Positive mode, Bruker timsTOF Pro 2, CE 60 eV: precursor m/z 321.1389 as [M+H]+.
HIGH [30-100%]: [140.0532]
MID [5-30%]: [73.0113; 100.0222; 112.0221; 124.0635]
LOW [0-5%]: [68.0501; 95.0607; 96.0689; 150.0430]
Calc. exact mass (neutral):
320.1307
Identify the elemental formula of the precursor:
C15H21N4O2S+
Give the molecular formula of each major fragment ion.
140.0532 C7H10NS+; 124.0635 C6H8N2O+; 100.0222 C4H6NS+
Annotate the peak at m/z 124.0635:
C6H8N2O+
Neutral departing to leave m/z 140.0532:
C8H11N3O2
Suggest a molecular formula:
C15H20N4O2S
How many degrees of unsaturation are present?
8
Contained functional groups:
methoxy, urea, pyridine, thiazole
2D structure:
COc1ncc(C)cc1NC(=O)NC(C)(C)c1nc(C)cs1
Compound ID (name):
1-(2-methoxy-5-methylpyridin-3-yl)-3-[2-(4-methyl-1,3-thiazol-2-yl)propan-2-yl]urea
